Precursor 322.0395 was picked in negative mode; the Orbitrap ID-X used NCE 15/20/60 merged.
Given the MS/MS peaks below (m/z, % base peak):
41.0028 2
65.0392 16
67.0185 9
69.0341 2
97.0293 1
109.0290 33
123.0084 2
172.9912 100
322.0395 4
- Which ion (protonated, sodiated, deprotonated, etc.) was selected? [M-H]-
- Give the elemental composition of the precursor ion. C14H12NO6S-
- Formula: C14H13NO6S
- What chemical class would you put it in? Benzenesulfonamides
- Candidate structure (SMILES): O=S(=O)(c1ccc(O)cc1O)N1Cc2cc(O)cc(O)c2C1
- Which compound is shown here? PS10
